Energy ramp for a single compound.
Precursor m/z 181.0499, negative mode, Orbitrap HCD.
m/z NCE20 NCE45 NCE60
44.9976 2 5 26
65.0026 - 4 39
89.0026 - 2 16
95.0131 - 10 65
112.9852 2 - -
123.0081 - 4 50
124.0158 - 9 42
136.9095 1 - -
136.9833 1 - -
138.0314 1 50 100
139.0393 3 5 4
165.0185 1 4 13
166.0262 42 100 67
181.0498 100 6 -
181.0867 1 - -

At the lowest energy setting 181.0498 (C9H9O4-) is the base peak; at the highest, 138.0314 (C7H6O3-) is.
Q: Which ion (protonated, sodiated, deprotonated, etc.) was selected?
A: [M-H]-
Q: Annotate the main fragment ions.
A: 166.0262 C8H6O4-, 165.0185 C8H5O4-, 138.0314 C7H6O3-, 124.0158 C6H4O3-, 123.0081 C6H3O3-, 95.0131 C5H3O2-, 89.0026 C6HO-
Q: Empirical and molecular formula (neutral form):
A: C9H10O4
Q: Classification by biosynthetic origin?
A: Polyketides; Phloroglucinols
Q: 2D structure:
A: COc1cc(O)cc(O)c1C(C)=O
Q: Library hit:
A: 1-(2,4-Dihydroxy-6-methoxyphenyl)ethan-1-one
Q: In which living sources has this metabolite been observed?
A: Tanacetum densum, Artemisia oliveriana, Artemisia barrelieri
